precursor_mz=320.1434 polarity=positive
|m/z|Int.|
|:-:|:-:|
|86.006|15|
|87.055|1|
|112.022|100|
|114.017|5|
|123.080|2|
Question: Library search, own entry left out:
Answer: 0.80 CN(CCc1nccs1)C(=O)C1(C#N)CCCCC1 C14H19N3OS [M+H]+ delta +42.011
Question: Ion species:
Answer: [M+H]+
Question: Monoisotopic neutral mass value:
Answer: 319.1354
Question: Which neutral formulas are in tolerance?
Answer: C16H18F5N (+0.6 ppm), C8H23ClFN7OS (+1.2 ppm), C16H21N3O2S (+2.1 ppm), C12H21N3O7 (-5.7 ppm), C11H21F4N3OS (+6.2 ppm); 43 CHNOPSFCl formulas within 10 ppm
Question: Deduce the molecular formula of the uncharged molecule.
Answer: C16H21N3O2S
Question: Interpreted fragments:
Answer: 112.022 C5H6NS+; 86.006 C3H4NS+
Question: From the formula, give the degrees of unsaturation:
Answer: 8
Question: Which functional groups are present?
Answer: urea; benzene ring; thiazole
Question: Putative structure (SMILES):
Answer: Cc1cc(C)cc(OCCNC(=O)NC(C)c2nccs2)c1
Question: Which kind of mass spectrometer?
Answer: Bruker timsTOF Pro 2
Question: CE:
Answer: 60 eV
Question: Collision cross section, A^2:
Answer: 175.1
